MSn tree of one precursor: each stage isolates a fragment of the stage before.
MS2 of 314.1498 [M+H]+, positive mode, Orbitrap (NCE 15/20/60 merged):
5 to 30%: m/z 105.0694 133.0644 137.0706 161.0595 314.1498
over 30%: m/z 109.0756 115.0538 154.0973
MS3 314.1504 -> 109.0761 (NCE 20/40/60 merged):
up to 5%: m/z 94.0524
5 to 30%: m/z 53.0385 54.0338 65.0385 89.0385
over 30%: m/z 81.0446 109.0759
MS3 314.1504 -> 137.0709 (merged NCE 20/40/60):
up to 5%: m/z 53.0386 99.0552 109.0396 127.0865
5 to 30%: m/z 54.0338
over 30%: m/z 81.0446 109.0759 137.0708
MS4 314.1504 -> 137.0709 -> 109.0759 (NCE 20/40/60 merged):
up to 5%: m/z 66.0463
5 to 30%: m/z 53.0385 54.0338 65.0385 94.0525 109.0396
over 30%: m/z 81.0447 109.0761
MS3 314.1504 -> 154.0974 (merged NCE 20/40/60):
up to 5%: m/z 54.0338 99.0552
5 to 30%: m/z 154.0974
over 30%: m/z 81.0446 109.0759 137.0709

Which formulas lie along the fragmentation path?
C17H20N3O3+ -(C11H11NO3)-> C6H9N2+
C17H20N3O3+ -(C10H11NO2)-> C7H9N2O+ -(CO)-> C6H9N2+
C17H20N3O3+ -(C10H8O2)-> C7H12N3O+
Suggest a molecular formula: C17H19N3O3
Structure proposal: CCn1ccc(CC(=O)NC2CC(C(=O)O)c3ccccc32)n1
